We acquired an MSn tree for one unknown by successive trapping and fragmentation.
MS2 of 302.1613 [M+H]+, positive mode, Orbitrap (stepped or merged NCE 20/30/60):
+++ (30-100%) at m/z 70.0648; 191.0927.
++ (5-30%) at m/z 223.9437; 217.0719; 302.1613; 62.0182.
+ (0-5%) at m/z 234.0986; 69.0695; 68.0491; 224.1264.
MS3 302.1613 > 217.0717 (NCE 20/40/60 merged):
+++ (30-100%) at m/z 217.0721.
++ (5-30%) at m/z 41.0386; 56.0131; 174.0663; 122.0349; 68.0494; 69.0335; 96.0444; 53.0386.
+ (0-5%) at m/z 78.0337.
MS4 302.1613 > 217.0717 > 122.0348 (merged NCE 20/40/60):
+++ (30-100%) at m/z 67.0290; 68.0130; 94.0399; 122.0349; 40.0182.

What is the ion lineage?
C15H20N5O2+ -(C5H11N)-> C10H9N4O2+ -(C5H5NO)-> C5H4N3O+
1. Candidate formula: C15H19N5O2
2. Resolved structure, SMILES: N#Cc1nccnc1OC1CCN(C(=O)NC2CCCC2)C1
